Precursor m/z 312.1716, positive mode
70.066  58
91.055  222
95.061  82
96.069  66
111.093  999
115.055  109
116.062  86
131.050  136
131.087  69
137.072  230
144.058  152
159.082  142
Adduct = [M+H]+
Formula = C18H21N3O2
Smiles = Cc1nn(C)c(C)c1C(=O)NC(C)c1oc2ccccc2c1C
Instrument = Bruker timsTOF Pro 2
Collision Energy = 60 eV
Ccs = 182.1
